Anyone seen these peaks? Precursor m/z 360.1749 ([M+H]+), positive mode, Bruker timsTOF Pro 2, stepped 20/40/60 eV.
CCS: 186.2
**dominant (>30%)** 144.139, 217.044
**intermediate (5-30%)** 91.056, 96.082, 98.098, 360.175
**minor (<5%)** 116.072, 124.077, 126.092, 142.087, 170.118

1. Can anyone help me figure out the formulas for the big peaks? 217.044 C11H9N2OS+; 144.139 C8H18NO+; 126.092 C7H12NO+; 124.077 C7H10NO+; 98.098 C6H12N+; 96.082 C6H10N+; 91.056 C7H7+
2. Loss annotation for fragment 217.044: C8H17NO
3. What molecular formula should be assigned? C19H25N3O2S
4. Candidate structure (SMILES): CCOCC1CCCN(C(=O)Nc2ncc(Cc3ccccc3)s2)C1
